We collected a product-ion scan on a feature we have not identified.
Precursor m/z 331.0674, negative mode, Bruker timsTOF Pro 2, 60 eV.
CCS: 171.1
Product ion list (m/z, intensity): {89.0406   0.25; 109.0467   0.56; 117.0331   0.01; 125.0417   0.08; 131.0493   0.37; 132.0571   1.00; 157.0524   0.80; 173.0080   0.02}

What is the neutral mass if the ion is [M-H]-? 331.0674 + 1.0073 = 332.0747 Da.
Even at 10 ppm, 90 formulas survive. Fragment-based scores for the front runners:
C15H13FN4O2S +1.1 ppm, 100%
C10H8F4N8O -3.1 ppm, 100%
C12H11F3N4O4 +4.3 ppm, 100%
The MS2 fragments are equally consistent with C15H13FN4O2S and with C10H8F4N8O; C15H13FN4O2S is the formula (+1.1 ppm, RDBE 11).
My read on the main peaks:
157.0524 C8H5N4-, loss of C7H7FO2S
109.0467 C7H6F-, loss of C8H6N4O2S
Product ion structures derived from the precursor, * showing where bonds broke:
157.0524 *Nc1cnccc1-n1cccn1
109.0467 *c1ccc(C)c(F)c1
Hence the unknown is Cc1ccc(S(=O)(=O)Nc2cnccc2-n2cccn2)cc1F, corresponding to C15H13FN4O2S.
